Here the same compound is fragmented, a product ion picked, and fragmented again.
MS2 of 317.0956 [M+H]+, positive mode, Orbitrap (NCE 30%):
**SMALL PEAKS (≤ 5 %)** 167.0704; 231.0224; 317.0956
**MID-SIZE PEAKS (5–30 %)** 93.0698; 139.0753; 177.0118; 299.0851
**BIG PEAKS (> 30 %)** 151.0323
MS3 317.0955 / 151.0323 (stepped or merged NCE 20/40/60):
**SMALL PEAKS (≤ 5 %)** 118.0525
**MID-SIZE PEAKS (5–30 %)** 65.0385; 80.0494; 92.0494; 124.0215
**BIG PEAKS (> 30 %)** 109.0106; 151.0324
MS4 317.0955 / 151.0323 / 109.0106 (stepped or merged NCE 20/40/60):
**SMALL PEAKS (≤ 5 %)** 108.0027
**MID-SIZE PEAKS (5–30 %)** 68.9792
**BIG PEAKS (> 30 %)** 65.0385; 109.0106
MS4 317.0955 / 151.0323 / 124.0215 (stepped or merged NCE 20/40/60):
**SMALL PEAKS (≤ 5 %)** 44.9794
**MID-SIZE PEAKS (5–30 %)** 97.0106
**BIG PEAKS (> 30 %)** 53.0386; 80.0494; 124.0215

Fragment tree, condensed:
C16H17N2O3S+, minus C9H10O3 gives C7H7N2S+, minus CH2N2 gives C6H5S+
C16H17N2O3S+, minus C9H10O3 gives C7H7N2S+, minus CHN gives C6H6NS+
1. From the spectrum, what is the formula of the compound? C16H16N2O3S
2. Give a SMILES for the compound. CC1=CCC(C(=O)O)C(C(=O)Nc2nc3ccccc3s2)C1
